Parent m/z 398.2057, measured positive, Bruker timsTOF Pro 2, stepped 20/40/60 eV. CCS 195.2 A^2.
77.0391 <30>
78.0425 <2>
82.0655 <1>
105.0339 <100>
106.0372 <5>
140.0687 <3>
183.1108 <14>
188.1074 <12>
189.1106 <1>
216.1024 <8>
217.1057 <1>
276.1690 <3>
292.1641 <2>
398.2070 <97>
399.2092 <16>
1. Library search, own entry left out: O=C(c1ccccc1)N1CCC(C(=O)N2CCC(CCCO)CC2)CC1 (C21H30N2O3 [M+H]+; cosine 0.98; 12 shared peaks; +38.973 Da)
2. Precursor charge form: [M+H]+
3. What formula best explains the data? C20H26F3N3O2
4. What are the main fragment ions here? 216.1024 C13H14NO2+, 188.1074 C12H14NO+, 183.1108 C7H14F3N2+, 105.0339 C7H5O+, 77.0391 C6H5+
5. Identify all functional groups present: amide; tertiary amine; benzene ring; piperidine; piperazine; trifluoromethyl
6. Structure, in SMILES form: C1CC(C(=O)N2CCN(C(C)C(F)(F)F)CC2)CCN1C(=O)c1ccccc1
